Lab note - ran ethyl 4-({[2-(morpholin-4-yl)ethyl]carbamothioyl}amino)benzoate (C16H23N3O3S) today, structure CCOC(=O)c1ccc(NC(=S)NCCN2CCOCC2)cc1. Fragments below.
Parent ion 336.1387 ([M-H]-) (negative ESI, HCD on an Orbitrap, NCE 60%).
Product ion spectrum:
[91.0422:38] = C6H5N-; [92.0500:15] = C6H6N-; [135.0320:100] = C7H5NO2-; [136.0398:20] = C7H6NO2-; [164.0709:66] = C9H10NO2-
